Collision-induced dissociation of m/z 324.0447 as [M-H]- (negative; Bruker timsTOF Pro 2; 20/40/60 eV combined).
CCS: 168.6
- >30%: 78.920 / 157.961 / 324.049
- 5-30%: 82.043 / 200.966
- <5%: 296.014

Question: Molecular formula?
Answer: C12H16BrN5O
Question: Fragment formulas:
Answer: 296.014 C10H11BrN5O-; 200.966 C6H6BrN2O-; 157.961 C5H5BrN-; 82.043 C3H4N3-; 78.920 Br-
Question: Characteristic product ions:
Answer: 78.920 = bromide
Question: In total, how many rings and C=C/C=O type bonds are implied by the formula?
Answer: 7
Question: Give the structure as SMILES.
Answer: CCn1cnnc1CCNC(=O)c1cc(Br)cn1C
